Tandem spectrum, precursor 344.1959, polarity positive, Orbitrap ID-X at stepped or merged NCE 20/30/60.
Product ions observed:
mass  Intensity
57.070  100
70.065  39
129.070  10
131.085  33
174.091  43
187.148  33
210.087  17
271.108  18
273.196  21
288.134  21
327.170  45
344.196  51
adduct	[M+H]+
formula	C19H25N3O3
smiles	CC(C)(C)c1ccc(C2CCCN2C(=O)CC2NC(=O)NC2=O)cc1
